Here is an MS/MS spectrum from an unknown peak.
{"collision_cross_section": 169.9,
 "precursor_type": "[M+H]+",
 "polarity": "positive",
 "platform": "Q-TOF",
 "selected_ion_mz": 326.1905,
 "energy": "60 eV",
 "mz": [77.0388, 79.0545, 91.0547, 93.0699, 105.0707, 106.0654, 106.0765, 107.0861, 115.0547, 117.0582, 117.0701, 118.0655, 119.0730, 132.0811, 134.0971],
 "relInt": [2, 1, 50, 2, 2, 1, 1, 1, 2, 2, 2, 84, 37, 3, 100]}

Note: [M+H]+ assumed; M = 326.1905 - 1.0073 = 325.1832 Da.
Accurate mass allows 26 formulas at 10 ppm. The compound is C16H27N3O2S (+2.5 ppm, 5 rings plus double bonds).
Breaking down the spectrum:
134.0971 C9H12N+, loss of C7H16N2O2S
119.0730 C8H9N+, loss of C8H19N2O2S
118.0655 C8H8N+, loss of C8H20N2O2S
91.0547 C7H7+, loss of C9H21N3O2S; benzyl/tropylium
Cleaved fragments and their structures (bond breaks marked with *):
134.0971 *Cc1ccccc1N(C)C
119.0730 *c1ccccc1N(C)C
118.0655 *c1ccccc1N(C)C
91.0547 *Cc1ccccc1*
Match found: C16H27N3O2S / CN(C)c1ccccc1CN1CCCCC1CNS(C)(=O)=O
